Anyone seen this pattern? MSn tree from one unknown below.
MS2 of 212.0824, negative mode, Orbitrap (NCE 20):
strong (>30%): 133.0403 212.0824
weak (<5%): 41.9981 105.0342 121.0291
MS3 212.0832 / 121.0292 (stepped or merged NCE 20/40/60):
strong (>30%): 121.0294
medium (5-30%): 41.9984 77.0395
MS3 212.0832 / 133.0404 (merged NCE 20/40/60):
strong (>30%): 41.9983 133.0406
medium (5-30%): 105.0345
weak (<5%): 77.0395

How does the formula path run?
C12H10N3O-, minus C5H5N gives C7H5N2O-
Q: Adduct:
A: [M-H]-
Q: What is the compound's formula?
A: C12H11N3O
Q: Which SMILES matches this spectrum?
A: O=C(NNc1ccccc1)c1ccncc1
